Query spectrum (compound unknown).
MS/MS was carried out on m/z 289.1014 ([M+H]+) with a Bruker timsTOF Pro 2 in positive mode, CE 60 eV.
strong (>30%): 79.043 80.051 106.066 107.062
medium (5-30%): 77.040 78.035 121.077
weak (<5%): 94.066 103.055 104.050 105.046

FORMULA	C15H16N2O2S
SMILES	C=Cc1ccc(S(=O)(=O)NC(C)c2cccnc2)cc1
